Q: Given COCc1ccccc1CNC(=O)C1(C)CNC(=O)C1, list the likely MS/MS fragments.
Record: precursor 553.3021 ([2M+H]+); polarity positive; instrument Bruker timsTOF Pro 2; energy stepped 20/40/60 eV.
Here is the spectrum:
mz,intensity
98.0604,7
105.0693,5
118.0650,3
119.0500,3
120.0824,3
132.0830,5
146.0610,11
188.1072,5
216.1027,100
245.1289,94
277.1545,69
CCS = 227.4
